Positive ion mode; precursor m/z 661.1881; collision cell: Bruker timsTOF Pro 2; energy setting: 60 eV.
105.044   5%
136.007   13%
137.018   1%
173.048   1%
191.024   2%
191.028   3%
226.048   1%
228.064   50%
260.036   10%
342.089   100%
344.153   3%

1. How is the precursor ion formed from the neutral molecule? [2M+Na]+
2. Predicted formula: C15H17N3O3S
3. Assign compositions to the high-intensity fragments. 228.064 C11H11NNaO3+
4. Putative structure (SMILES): c1cn(C)c(SC(C)C(=O)Nc2ccc3c(c2)OCCO3)n1
